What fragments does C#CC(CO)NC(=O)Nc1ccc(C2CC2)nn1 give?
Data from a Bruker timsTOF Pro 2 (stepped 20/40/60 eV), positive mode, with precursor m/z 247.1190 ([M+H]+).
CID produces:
136.088 100 C7H10N3+
162.067 61 C8H8N3O+
247.120 13 C12H15N4O2+
119.061 8 C7H7N2+
92.050 8
109.077 4
110.072 3
80.050 2 C5H6N+
79.030 2 C4H3N2+
